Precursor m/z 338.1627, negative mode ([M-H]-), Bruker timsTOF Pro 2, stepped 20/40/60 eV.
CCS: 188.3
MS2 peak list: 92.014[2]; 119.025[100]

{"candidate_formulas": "C18H21N5O2 (+1.3 ppm), C15H25ClF3N3 (+3.1 ppm), C14H29NO6S (-4.7 ppm), C11H26FN7S2 (+7.3 ppm), C11H26N5O5P (+8.3 ppm); 33 CHNOPSFCl formulas within 10 ppm", "formula": "C18H21N5O2", "smiles": "CC(C)(C)c1cc(C(=O)N2CCC(Oc3ccc(C#N)cn3)C2)[nH]n1", "name": "6-{[1-(3-tert-butyl-1H-pyrazole-5-carbonyl)pyrrolidin-3-yl]oxy}pyridine-3-carbonitrile"}
